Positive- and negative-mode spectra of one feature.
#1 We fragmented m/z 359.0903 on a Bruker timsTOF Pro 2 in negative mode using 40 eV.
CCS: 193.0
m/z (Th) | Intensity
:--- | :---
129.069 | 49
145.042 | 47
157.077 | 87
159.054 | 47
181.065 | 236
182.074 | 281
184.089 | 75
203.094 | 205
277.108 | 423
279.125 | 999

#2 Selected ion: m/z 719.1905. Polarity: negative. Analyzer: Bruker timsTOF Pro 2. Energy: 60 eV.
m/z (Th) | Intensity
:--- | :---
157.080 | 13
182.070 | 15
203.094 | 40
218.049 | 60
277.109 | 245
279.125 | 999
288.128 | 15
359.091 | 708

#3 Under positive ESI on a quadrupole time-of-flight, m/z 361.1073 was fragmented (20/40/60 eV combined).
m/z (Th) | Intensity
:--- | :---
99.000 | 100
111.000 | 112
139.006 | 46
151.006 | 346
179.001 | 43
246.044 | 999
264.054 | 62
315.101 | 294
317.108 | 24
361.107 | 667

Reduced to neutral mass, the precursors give 360.0976 from 359.0903 as [M-H]-; 360.0989 from 719.1905 as [2M-H]-; 360.1000 from 361.1073 as [M+H]+.
- What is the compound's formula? C17H17ClN4O3
- Dominant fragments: from the [M-H]- precursor, 279.125 C16H15N4O-; 277.108 C16H13N4O-; 203.094 C10H11N4O-; 184.089 C11H10N3-
- Elucidated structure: O=C(O)C1CCCN1C(=O)c1nc(C2CC2)n(-c2ccccc2Cl)n1
- Name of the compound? (2R)-1-[1-(2-chlorophenyl)-5-cyclopropyl-1H-1,2,4-triazole-3-carbonyl]pyrrolidine-2-carboxylic acid
